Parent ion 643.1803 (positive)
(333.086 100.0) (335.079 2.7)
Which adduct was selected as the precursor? [2M+Na]+. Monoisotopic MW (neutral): 310.0951. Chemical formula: C15H16F2N2OS. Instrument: Bruker timsTOF Pro 2. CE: 40 eV. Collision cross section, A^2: 240.9.
